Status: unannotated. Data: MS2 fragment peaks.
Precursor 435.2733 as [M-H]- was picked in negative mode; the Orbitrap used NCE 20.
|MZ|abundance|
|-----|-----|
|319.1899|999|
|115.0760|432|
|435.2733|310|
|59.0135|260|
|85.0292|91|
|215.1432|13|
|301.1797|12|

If [M-H]- is correct, the neutral compound is 435.2733 + 1.0073 = 436.2806 Da.
5 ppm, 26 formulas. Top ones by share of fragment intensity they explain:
C18H37FN6O5 -0.8 ppm, 99%
C21H36N6O4 +1.8 ppm, 100%
C25H40O6 -4.4 ppm, 100%
Tie-break: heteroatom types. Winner C25H40O6 (-4.4 ppm, RDBE 6); runner-up C21H36N6O4 needs more element kinds.
MS2 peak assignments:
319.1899 C19H27O4-, loss of C6H12O2
115.0760 C6H11O2-, loss of C19H28O4
85.0292 C4H5O2-, loss of C21H34O4
59.0135 C2H3O2-, loss of C23H36O4; acetate or sugar cross-ring ion
Interpreted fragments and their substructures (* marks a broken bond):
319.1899 *C1CC(C)C=C2C=CC(C)C(CCC(O)CC(O)CC(=O)O)C21
115.0760 *OC(=O)C(C)(C)CC
59.0135 *CC(=O)O
Identification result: Simvastatin acid (C25H40O6) with SMILES CCC(C)(C)C(=O)OC1CC(C)C=C2C=CC(C)C(CCC(O)CC(O)CC(=O)O)C21.
State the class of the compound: Medium-chain hydroxy acids and derivatives
